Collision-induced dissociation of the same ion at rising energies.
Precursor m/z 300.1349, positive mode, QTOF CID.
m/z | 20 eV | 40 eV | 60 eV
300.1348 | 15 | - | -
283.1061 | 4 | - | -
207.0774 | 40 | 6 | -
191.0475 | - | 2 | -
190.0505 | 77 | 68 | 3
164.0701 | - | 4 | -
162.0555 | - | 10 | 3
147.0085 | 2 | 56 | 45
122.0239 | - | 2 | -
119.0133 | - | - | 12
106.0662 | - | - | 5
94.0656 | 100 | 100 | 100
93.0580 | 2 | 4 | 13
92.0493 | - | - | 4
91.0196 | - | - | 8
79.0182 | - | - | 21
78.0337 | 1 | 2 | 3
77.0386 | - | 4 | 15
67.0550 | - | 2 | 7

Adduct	[M+H]+
Fragments	207.0774 C10H11N2O3+; 190.0505 C10H8NO3+; 162.0555 C9H8NO2+; 147.0085 C8H3O3+; 119.0133 C7H3O2+; 94.0656 C6H8N+; 93.0580 C6H7N+; 77.0386 C6H5+
Formula	C16H17N3O3
Smiles	[nH]1cccc1CCNC(=O)c1ccc2c(c1)C(=O)NCCO2
Name	5-oxo-N-[2-(1H-pyrrol-2-yl)ethyl]-2,3,4,5-tetrahydro-1,4-benzoxazepine-7-carboxamide
